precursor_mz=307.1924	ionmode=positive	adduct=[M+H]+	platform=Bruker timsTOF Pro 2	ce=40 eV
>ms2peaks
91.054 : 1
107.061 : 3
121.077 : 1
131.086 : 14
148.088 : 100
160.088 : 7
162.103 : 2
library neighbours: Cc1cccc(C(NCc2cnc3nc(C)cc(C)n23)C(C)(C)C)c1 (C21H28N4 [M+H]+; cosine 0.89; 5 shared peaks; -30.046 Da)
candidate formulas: C16H31FS2 (0.0 ppm), C19H22N4 (+2.2 ppm), C11H26N6O2S (+4.3 ppm), C18H26O4 (+6.6 ppm); 18 CHNOPSFCl formulas within 10 ppm
formula: C19H22N4
fragments: 160.088 C9H10N3+; 148.088 C8H10N3+; 131.086 C10H11+
smiles: Cc1cc(C)n2c(CNC3CCc4c(C)cccc43)cnc2n1
